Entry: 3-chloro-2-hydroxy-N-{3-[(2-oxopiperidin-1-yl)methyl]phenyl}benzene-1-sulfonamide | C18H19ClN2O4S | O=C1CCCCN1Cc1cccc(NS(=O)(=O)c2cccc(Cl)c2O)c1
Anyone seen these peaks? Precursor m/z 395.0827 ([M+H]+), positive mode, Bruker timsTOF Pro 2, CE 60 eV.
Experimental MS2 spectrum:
Dominant, > 30 % | 106.066 [C7H8N+]
Intermediate, 5–30 % | 77.039 [C6H5+]; 79.055 [C6H7+]; 84.081 [C5H10N+]; 152.062; 168.082 [C12H10N+]; 196.076; 197.083
CCS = 178.6
